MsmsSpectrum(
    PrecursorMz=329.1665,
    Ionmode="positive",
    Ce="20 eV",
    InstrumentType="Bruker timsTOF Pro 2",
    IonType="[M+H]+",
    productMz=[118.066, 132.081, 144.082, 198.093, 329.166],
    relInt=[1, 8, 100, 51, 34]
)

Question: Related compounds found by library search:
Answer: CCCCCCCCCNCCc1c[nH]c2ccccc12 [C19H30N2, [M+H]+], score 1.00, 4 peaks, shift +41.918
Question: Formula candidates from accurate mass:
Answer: C19H21FN2O2 (+1.6 ppm), C11H25FN4O4S (+3.6 ppm), C22H20N2O (+5.1 ppm), C12H26F2N4S2 (+7.7 ppm); 41 CHNOPSFCl formulas within 10 ppm
Question: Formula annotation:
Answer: C19H21FN2O2
Question: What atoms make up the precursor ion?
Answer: C19H22FN2O2+
Question: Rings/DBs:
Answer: 10
Question: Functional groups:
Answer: alcohol; secondary amine; benzene ring; indole; aryl fluoride
Question: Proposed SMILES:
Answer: OC(CNCCc1c[nH]c2ccccc12)COc1ccc(F)cc1
Question: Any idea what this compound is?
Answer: 1-(4-fluorophenoxy)-3-{[2-(1H-indol-3-yl)ethyl]amino}propan-2-ol
